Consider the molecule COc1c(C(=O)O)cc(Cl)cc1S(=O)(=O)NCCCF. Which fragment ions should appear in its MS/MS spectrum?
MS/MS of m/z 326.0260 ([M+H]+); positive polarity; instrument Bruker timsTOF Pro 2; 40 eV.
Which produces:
MID: [77.040,93.035,98.999,99.004,125.988,126.994 [C6H4ClO+],127.984,129.010 [C6H6ClO+],142.989 [C6H4ClO2+],154.988 [C7H4ClO2+],200.941 [C7H2ClO3S+]]
HIGH: [90.072]
